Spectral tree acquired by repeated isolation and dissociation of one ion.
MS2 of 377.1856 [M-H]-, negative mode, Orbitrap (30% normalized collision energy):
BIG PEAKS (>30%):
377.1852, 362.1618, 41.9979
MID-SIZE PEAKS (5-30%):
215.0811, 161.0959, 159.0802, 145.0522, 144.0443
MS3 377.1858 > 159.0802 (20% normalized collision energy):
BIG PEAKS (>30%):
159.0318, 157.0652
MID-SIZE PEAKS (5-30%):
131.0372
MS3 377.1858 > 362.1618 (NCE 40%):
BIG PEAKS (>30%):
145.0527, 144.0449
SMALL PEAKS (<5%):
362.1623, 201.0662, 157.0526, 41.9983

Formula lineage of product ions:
C23H25N2O3- -(CH3)-> C22H22N2O3-
Formula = C23H26N2O3
Class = Indoles and derivatives / Indoles
Name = N-[2-(5-methoxy-1H-indol-3-yl)ethyl]-4-phenyltetrahydro-2H-pyran-4-carboxamide
Smiles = COc1ccc2[nH]cc(CCNC(=O)C3(c4ccccc4)CCOCC3)c2c1
